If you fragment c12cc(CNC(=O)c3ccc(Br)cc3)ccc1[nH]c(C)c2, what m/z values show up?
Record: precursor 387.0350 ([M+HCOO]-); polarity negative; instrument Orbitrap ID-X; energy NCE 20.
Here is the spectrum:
strong (>30%): 44.9977 197.9550 [C7H5BrNO-] 341.0286 [C17H14BrN2O-]
